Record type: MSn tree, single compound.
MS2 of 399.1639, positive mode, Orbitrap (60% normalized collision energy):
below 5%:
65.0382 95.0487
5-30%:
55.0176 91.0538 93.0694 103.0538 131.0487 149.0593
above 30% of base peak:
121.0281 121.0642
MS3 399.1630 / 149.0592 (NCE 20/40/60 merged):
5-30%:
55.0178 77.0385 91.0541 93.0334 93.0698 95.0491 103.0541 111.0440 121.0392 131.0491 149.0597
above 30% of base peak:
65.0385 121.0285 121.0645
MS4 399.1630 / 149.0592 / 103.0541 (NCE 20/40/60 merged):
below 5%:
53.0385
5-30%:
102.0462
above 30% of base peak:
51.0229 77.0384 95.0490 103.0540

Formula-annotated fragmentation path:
C18H22F3N4O3+, minus C9H13F3N4O gives C9H9O2+, minus CH2O2 gives C8H7+
1. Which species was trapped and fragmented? [M+H]+
2. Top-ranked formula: C18H21F3N4O3
3. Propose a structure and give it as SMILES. CCOc1ccccc1C(=O)N1CCC(n2nc(C(F)(F)F)n(C)c2=O)CC1
